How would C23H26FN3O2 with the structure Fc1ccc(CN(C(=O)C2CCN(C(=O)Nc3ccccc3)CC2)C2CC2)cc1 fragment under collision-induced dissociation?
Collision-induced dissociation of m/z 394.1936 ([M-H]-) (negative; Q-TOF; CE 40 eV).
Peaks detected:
92.0499 = 0.31 = C6H6N-
92.0540 = 0.07
95.0299 = 1.00 = C6H4F-
109.0481 = 0.10
110.0610 = 0.22 = C6H8NO-
118.0293 = 0.17 = C7H4NO-
118.0335 = 0.11
126.0923 = 0.10 = C7H12NO-
154.1217 = 0.28 = C9H16NO-
162.0718 = 0.07 = C10H9FN-
164.0882 = 0.93 = C10H11FN-
190.1030 = 0.03 = C12H13FN-
192.1177 = 0.05 = C12H15FN-
235.1255 = 0.64 = C13H16FN2O-
245.1287 = 0.04 = C14H17N2O2-
275.1566 = 0.29 = C16H20FN2O-
Collision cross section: 197.9
